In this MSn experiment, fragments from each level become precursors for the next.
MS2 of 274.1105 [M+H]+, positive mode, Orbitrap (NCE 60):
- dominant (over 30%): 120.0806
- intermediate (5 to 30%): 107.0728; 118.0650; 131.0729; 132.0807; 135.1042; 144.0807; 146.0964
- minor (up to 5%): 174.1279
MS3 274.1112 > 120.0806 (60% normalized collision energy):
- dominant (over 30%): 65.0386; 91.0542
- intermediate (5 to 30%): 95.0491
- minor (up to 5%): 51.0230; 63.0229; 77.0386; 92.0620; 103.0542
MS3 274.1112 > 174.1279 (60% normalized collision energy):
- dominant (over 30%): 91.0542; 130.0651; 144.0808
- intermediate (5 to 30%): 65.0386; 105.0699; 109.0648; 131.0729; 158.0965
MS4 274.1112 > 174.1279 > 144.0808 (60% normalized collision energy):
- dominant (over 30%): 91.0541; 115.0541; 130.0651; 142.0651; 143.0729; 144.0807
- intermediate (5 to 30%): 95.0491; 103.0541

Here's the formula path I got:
C12H20NO4S+ -(C4H10O4S)-> C8H10N+
C12H20NO4S+ -(H4O4S)-> C12H16N+ -(C2H6)-> C10H10N+
{"formula": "C12H19NO4S", "smiles": "CCN(CC(O)CS(=O)(=O)O)c1cccc(C)c1", "name": "N-Ethyl-N-(2-hydroxy-3-sulfopropyl)-3-toluidine"}
